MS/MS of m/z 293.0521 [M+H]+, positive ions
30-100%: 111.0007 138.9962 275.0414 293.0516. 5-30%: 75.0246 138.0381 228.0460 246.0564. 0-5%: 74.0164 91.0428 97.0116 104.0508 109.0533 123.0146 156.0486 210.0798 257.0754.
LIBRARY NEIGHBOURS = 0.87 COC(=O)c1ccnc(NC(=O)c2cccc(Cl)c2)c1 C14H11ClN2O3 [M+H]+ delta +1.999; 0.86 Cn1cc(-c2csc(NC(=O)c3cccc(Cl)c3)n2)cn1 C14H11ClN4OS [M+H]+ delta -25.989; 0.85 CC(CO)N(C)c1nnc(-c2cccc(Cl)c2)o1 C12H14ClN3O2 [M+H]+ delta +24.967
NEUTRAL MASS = 292.0437
CANDIDATE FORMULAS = C6H11F3N4O4S (-1.7 ppm), C14H13ClN2OS (+3.8 ppm), C14H7F3N2O2 (-3.9 ppm); 65 CHNOPSFCl formulas within 10 ppm
FORMULA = C14H13ClN2OS
PRECURSOR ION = C14H14ClN2OS+
NEUTRAL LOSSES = H2O (water) to 275.0414
NAME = 2-chloro-N-{4-[(methylsulfanyl)methyl]pyridin-2-yl}benzamide
SMILES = c1ccc(C(=O)Nc2cc(CSC)ccn2)c(Cl)c1
INSTRUMENT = Bruker timsTOF Pro 2
COLLISION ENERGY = stepped 20/40/60 eV
